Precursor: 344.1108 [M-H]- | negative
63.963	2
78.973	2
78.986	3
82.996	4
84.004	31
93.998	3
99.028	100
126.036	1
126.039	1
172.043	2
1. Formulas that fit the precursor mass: C14H23N3O3S2 (0.0 ppm), C12H14F3N7O2 (+5.7 ppm), C17H17ClFN5 (+7.0 ppm), C10H23N3O8S (-7.3 ppm); 68 CHNOPSFCl formulas within 10 ppm
2. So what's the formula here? C14H23N3O3S2
3. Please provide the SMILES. CC(C)c1ncsc1C(=O)NC1CCCC1CNS(C)(=O)=O
4. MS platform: Bruker timsTOF Pro 2
5. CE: 60 eV
6. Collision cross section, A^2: 179.9
